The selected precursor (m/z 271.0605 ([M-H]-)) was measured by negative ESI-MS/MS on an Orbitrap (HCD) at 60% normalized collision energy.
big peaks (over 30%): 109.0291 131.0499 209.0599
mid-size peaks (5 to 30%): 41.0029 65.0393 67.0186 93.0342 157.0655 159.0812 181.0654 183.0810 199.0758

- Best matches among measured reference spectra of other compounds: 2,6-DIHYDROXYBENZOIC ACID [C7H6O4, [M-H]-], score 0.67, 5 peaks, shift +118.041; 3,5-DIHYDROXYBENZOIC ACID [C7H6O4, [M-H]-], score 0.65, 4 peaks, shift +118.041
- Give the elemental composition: C15H12O5
- Is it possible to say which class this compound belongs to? Benzofurans / Benzofuranones
- Propose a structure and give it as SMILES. Cc1cc(O)c2c(c1)C(=O)OC2c1c(O)cccc1O
- What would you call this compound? 3-(2,6-dihydroxyphenyl)-4-hydroxy-6-methyl-3H-2-benzofuran-1-one
